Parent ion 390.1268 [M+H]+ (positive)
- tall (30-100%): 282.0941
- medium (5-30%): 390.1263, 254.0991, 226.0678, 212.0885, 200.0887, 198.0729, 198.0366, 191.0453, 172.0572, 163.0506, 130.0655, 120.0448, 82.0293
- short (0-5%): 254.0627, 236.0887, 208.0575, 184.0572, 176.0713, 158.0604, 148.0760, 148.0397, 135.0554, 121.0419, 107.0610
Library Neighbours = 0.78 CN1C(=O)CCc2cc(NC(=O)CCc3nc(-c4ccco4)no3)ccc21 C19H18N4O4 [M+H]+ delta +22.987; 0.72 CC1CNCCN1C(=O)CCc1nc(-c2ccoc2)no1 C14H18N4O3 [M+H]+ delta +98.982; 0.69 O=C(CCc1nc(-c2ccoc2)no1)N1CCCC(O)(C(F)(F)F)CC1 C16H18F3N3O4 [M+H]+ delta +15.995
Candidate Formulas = C19H17F2N3O4 (+2.1 ppm), C10H16F5N9S (+6.6 ppm), C18H20F4NO2P (+7.1 ppm), C17H17ClFN7O (+7.2 ppm), C11H19N9O5S (-8.9 ppm); 129 CHNOPSFCl formulas within 10 ppm
Formula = C19H17F2N3O4
Fragments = 254.0991 C13H14F2NO2+, 226.0678 C11H10F2NO2+, 200.0887 C10H12F2NO+, 198.0729 C10H10F2NO+, 198.0366 C9H6F2NO2+, 191.0453 C9H7N2O3+, 172.0572 C8H8F2NO+, 163.0506 C8H7N2O2+
Rdbe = 12
Smiles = o1cccc1-c1noc(CCC(=O)N2CCCc3cc(OC(F)F)ccc32)n1
Instrument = Bruker timsTOF Pro 2
Collision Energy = stepped 20/40/60 eV
Ccs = 193.1
